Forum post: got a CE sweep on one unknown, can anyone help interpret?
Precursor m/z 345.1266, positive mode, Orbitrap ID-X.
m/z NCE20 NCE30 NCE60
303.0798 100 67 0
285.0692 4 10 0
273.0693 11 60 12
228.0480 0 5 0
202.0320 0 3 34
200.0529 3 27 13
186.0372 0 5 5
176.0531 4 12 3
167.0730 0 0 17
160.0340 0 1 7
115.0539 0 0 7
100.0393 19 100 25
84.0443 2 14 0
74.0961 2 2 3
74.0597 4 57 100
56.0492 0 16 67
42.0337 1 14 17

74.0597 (C3H8NO+) becomes the base peak at high energy, while 303.0798 (C15H15N2O3S+) holds that role at low energy.
What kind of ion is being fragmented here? [M+H]+
Write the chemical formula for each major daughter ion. 303.0798 C15H15N2O3S+, 273.0693 C14H13N2O2S+, 202.0320 C11H8NOS+, 200.0529 C12H10NS+, 176.0531 C10H10NS+, 100.0393 C4H6NO2+, 84.0443 C4H6NO+, 74.0597 C3H8NO+
Anyone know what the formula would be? C18H20N2O3S
SMILES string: c1ccsc1-c1cccc(N2C(=O)C(COC(C)C)N(C)C2=O)c1
